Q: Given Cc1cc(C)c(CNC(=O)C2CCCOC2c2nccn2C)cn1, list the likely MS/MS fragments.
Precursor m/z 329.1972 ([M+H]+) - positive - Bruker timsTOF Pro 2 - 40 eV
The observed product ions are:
95.061 6 C5H7N2+
107.061 4 C6H7N2+
109.040 6 C5H5N2O+
111.044 10 C6H7O2+
120.069 4 C7H8N2+
120.081 31 C8H10N+
121.076 10 C7H9N2+
122.084 11 C7H10N2+
133.076 4 C8H9N2+
147.092 9 C9H11N2+
149.108 20 C9H13N2+
163.087 6 C9H11N2O+
165.066 6 C8H9N2O2+
167.118 100 C9H15N2O+
175.086 6 C10H11N2O+
193.098 48 C10H13N2O2+
Ion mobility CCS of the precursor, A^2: 176.7
